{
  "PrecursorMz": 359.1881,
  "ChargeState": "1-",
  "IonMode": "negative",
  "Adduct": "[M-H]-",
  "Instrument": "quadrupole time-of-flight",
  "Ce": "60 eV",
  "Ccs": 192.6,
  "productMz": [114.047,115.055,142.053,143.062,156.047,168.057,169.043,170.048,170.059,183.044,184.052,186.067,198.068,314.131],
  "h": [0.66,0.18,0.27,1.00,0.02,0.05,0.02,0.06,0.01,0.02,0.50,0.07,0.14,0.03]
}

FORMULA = C22H24N4O
SMILES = CN(C)C1(CNC(=O)c2c[nH]nc2-c2ccccc2)Cc2ccccc2C1
